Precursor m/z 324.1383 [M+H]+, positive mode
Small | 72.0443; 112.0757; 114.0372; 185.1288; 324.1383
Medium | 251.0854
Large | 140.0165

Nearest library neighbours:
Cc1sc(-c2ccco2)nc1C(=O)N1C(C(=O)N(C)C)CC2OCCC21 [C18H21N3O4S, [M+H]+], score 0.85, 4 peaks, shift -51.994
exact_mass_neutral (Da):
323.1304
Which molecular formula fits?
C15H21N3O3S
Fragment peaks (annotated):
251.0854 C12H15N2O2S+, 140.0165 C6H6NOS+
Suggested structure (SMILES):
Cc1nc(C)c(C(=O)N2C(C(=O)N(C)C)CC3OCCC32)s1
Instrument:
Orbitrap ID-X
Collision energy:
NCE 30
